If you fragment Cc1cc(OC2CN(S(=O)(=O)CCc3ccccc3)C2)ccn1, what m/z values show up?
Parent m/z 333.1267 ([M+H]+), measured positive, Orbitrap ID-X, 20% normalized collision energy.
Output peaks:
105.0697 100 C8H9+
333.1264 91 C17H21N2O3S+
224.0738 14 C11H14NO2S+
278.0846 13
160.1119 8
214.1226 6
110.0599 5 C6H8NO+
